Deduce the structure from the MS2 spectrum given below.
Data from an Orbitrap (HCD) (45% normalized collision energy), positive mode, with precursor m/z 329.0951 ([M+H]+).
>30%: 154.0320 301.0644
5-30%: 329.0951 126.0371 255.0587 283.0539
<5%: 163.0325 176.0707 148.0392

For [M+H]+ the neutral molecule weighs 329.0951 - 1.0073 = 328.0878.
41 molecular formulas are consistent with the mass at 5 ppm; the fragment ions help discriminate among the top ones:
C17H16N2O3S -1.0 ppm, 100%
C8H18FN6O3PS -1.4 ppm, 97%
C12H17ClN6OS +1.6 ppm, 99%
C9H18ClFN6O2S -1.9 ppm, 97%
C10H22ClN4O2PS -3.5 ppm, 96%
C17H16N2O3S accounts for the largest share of fragment intensity and is selected (-1.0 ppm, RDBE 11).
MS2 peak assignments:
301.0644 C15H13N2O3S+, loss of ethylene (C2H4)
283.0539 C15H11N2O2S+, loss of ethanol (C2H6O)
255.0587 C14H11N2OS+, loss of C3H6O2
163.0325 C8H7N2S+, loss of C9H10O3
Product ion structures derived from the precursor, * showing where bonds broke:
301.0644 *OC(=O)c1cccc(Oc2ncnc3sc(C)c(C)c23)c1
283.0539 *C(=O)c1cccc(Oc2ncnc3sc(C)c(C)c23)c1
255.0587 *c1cccc(Oc2ncnc3sc(C)c(C)c23)c1
163.0325 *c1ncnc2sc(C)c(C)c12
Assigned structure CCOC(=O)c1cccc(Oc2ncnc3sc(C)c(C)c23)c1; molecular formula C17H16N2O3S.
